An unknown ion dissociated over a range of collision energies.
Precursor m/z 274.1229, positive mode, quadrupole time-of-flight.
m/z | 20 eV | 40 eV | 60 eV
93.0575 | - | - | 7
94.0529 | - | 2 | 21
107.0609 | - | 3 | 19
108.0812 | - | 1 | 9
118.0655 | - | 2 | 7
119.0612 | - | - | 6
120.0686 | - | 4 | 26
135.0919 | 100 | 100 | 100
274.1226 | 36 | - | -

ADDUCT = [M+H]+
FRAGMENTS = 135.0919 C8H11N2+; 120.0686 C7H8N2+; 107.0609 C6H7N2+; 94.0529 C5H6N2+
FORMULA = C11H19N3O3S
SMILES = COCCS(=O)(=O)NCc1cn2c(n1)CCCC2
